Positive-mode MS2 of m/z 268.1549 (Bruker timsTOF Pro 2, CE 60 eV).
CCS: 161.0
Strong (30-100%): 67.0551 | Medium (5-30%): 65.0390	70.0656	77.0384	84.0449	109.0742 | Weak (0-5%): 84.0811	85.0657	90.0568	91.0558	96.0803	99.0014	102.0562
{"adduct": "[M+H]+", "candidate_formulas": "C14H21NO4 (+2.1 ppm), C11H22FNO5 (-2.2 ppm), C8H22N5O3P (+6.0 ppm); 12 CHNOPSFCl formulas within 10 ppm", "formula": "C14H21NO4", "precursor_ion": "C14H22NO4+", "fragments": "84.0449 C4H6NO+; 77.0384 C6H5+; 70.0656 C4H8N+; 67.0551 C5H7+; 65.0390 C5H5+", "groups": "carboxylic acid; amide", "smiles": "O=C(O)CCN(C(=O)C1CC=CC1)C1CCOCC1"}
